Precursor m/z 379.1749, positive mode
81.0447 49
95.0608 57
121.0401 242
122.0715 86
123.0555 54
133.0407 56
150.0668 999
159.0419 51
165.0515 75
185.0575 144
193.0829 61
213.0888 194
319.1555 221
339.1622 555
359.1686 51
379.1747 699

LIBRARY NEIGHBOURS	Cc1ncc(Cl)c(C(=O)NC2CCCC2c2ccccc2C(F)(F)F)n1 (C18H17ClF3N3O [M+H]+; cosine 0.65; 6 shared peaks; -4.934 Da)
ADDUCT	[M+H]+
FORMULA	C19H21F3N4O
FRAGMENTS	339.1622 C19H20FN4O+, 319.1555 C19H19N4O+, 213.0888 C12H12F3+, 150.0668 C7H8N3O+, 121.0401 C6H5N2O+
SMILES	CC1(c2ccc(C(F)(F)F)cc2)CCCN1C(=O)c1[nH]nc2c1CNCC2
INSTRUMENT	Bruker timsTOF Pro 2
COLLISION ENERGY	20/40/60 eV combined
CCS	179.6
